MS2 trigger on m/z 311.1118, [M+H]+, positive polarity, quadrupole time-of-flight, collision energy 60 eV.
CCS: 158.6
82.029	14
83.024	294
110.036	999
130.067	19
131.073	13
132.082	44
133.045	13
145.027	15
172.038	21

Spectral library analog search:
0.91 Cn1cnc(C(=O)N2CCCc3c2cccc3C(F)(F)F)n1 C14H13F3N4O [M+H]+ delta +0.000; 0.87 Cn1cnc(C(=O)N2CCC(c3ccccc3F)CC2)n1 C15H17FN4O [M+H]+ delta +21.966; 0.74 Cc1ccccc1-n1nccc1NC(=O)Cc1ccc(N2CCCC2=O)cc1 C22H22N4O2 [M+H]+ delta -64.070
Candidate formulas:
C14H13F3N4O (+1.2 ppm), C12H18N6S2 (+3.5 ppm), C8H18ClF3N4O3 (+8.3 ppm); 50 CHNOPSFCl formulas within 10 ppm
Which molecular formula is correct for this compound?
C14H13F3N4O
Annotate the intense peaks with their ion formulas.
110.036 C4H4N3O+
Predicted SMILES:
Cn1cnc(C(=O)N2CCC(C(F)(F)F)c3ccccc32)n1
